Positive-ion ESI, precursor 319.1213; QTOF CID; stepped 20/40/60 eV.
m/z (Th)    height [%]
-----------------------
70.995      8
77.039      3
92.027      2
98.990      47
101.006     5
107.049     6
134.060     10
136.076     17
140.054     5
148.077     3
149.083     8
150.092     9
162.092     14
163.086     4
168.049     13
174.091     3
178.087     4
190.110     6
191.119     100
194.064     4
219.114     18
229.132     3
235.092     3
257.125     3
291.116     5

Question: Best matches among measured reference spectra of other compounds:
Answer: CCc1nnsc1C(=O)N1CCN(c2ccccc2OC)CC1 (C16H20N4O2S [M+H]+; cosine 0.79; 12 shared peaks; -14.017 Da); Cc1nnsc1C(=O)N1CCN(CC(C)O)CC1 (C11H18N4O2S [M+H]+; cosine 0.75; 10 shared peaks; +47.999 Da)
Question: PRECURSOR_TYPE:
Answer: [M+H]+
Question: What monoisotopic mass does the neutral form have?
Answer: 318.1150
Question: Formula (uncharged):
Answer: C15H18N4O2S
Question: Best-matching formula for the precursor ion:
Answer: C15H19N4O2S+
Question: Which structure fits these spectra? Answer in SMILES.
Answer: COc1cccc(N2CCN(C(=O)c3snnc3C)CC2)c1
